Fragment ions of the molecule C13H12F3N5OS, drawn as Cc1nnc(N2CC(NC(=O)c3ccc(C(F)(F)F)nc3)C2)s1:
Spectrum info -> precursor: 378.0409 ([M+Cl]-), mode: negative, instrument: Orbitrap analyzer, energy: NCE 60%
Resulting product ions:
peakList <- data.frame(mz_values = c(41.998, 57.975, 68.995, 76.019, 114.013, 146.022, 190.012, 215.044),
  intensity_values = c(4, 8, 4, 2, 3, 100, 5, 7),
  ann = c("CNO-", NA, "CF3-", "C5H2N-", "C3H4N3S-", "C6H3F3N-", NA, "C9H6F3N2O-"))
